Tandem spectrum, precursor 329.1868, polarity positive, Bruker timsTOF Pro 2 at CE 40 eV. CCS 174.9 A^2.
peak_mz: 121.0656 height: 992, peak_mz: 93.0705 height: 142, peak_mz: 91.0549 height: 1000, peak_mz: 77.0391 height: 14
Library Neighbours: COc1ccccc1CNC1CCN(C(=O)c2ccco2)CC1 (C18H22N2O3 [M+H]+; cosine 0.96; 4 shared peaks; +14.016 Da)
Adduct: [M+H]+
Candidate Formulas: C19H24N2O3 (+2.5 ppm), C11H28N4O5S (+4.5 ppm), C15H28F3O2P (+4.9 ppm); 39 CHNOPSFCl formulas within 10 ppm
Formula: C19H24N2O3
Groups: methoxy; tertiary amine; benzene ring; pyridine; pyrrolidine
Smiles: c1(OC)ccccc1CN1CC(OC)CC1COc1cccnc1
